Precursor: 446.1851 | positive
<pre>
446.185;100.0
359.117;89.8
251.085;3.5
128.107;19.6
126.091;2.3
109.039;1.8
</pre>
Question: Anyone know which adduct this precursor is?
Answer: [M+H]+
Question: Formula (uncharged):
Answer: C21H27N5O4S
Question: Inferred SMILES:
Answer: COc1ccc(OC)c2sc(N(CCCN3CCOCC3)C(=O)c3ccn(C)n3)nc12
Question: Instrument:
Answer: Orbitrap ID-X
Question: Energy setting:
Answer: NCE 20
